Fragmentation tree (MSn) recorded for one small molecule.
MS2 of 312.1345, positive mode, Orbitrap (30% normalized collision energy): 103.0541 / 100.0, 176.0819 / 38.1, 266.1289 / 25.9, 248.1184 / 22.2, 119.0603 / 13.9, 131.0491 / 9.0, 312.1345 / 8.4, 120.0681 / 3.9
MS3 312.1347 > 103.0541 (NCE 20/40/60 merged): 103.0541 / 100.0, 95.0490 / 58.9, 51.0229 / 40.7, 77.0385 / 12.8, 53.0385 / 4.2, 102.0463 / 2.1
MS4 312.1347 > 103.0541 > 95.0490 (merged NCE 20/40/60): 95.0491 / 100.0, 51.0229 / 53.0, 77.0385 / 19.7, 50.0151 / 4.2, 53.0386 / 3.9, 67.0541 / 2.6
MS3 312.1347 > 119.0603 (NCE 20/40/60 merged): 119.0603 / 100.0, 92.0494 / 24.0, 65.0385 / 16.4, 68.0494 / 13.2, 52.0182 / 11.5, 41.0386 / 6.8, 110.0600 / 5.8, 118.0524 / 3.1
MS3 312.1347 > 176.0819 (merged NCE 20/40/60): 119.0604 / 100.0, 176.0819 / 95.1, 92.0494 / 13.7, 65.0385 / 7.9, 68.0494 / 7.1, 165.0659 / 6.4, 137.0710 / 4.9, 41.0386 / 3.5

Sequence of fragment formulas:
C17H18N3O3+ -(C9H11N3O3)-> C8H7+
C17H18N3O3+ -(C10H11NO3)-> C7H7N2+
C17H18N3O3+ -(C8H8O2)-> C9H10N3O+
- PRECURSOR_TYPE: [M+H]+
- Suggest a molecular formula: C17H17N3O3
- What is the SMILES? O=C(NCC(C(=O)O)c1ccccc1)c1ccnc(C2CC2)n1
